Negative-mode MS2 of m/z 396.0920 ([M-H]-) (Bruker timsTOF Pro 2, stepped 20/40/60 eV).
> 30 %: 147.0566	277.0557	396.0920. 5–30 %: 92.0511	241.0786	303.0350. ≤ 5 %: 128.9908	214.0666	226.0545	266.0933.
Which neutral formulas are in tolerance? C21H17ClFN3O2 (-0.1 ppm), C13H21ClFN5O4S (+1.5 ppm), C11H26ClFN3O5PS (-2.7 ppm), C10H20F4N5O3PS (+8.1 ppm), C18H21ClFN3O2S (-8.6 ppm); 170 CHNOPSFCl formulas within 10 ppm
Top-ranked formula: C21H17ClFN3O2
Label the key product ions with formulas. 303.0350 C15H9ClFN2O2-, 277.0557 C14H11ClFN2O-, 241.0786 C14H10FN2O-, 147.0566 C8H7N2O-, 92.0511 C6H6N-
Structure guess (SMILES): Cc1ccc(NC(=O)Nc2ccccc2)cc1NC(=O)c1ccc(F)cc1Cl
